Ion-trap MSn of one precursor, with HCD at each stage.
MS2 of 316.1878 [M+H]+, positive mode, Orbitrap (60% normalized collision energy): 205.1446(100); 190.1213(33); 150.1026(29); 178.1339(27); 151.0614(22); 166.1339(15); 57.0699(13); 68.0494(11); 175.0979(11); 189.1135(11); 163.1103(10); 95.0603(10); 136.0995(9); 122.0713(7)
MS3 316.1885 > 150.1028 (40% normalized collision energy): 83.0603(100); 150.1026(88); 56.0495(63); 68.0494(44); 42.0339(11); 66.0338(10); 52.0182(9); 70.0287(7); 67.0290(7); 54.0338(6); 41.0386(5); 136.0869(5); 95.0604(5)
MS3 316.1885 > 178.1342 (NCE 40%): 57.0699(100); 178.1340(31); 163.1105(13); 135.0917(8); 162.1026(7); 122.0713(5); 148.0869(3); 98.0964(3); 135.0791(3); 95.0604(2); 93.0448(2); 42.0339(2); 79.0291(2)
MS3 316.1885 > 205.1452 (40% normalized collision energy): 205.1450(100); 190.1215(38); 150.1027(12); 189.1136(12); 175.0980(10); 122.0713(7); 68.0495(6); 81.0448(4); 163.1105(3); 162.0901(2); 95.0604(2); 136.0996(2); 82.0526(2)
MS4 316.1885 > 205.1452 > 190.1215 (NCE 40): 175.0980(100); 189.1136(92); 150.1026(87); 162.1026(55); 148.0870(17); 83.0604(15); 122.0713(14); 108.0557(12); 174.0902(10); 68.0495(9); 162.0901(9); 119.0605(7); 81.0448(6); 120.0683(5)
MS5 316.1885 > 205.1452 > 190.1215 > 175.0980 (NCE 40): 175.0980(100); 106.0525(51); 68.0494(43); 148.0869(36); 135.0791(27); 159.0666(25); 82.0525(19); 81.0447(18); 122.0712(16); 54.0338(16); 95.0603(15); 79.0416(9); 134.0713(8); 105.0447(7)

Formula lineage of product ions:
C15H22N7O+ -(C7H10N4O)-> C8H12N3+
C15H22N7O+ -(C5H6N4O)-> C10H16N3+
Deduce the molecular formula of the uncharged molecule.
C15H21N7O
Annotation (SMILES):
CN(Cc1nnc2n1CCNC2=O)c1ccnc(C(C)(C)C)n1
